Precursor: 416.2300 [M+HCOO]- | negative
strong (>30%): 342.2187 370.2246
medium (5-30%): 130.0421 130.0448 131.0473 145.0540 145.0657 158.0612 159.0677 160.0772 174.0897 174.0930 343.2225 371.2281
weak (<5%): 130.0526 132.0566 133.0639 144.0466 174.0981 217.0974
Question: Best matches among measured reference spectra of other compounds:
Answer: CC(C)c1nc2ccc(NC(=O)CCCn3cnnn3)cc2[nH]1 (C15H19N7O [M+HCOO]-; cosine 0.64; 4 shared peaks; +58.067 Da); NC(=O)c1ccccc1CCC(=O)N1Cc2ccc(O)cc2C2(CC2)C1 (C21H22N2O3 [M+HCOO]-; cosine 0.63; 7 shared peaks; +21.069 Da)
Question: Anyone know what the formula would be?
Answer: C20H29N5O2
Question: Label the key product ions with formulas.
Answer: 370.2246 C20H28N5O2-, 159.0677 C8H7N4-
Question: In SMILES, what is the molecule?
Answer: COc1ccc(C)c(-c2cn(CC(=O)NC3CCN(C(C)C)CC3)nn2)c1
Question: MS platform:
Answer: Bruker timsTOF Pro 2
Question: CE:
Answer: stepped 20/40/60 eV
Question: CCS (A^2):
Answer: 200.3
